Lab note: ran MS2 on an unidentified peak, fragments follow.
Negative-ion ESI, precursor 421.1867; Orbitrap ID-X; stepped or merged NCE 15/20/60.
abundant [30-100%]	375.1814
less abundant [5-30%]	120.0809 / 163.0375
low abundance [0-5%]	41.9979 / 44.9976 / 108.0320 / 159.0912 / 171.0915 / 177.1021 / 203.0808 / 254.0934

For [M+HCOO]- the neutral molecule weighs 421.1867 - 44.9982 = 376.1885.
My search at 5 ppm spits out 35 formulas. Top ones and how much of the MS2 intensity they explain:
C17H25ClN8 -1.5 ppm, 37%
C22H24N4O2 -3.8 ppm, 100%
C13H26FN8O2P -4.1 ppm, 100%
C14H26ClFN8O -4.6 ppm, 98%
C15H29F4N2O2P -4.7 ppm, 78%
Equal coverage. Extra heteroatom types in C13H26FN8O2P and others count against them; C22H24N4O2 stands (-3.8 ppm, RDBE 13).
Formulas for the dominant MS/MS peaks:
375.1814 C22H23N4O2-, loss of formic acid from the adduct (CH2O2)
163.0375 C7H5N3O2-, loss of C16H20NO2
120.0809 C8H10N-, loss of C15H15N3O4
108.0320 C5H4N2O-, loss of C18H21N2O3
41.9979 CNO-, loss of C22H25N3O3; cyanate
Parts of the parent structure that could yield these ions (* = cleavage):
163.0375 *C(=O)CNC(=O)c1cnn(*)c1C
120.0809 *Nc1c(C)cccc1C
108.0320 *C(=O)c1cnn(*)c1C
The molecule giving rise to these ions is Cc1cccc(C)c1NC(=O)CNC(=O)c1cnn(Cc2ccccc2)c1C (C22H24N4O2).
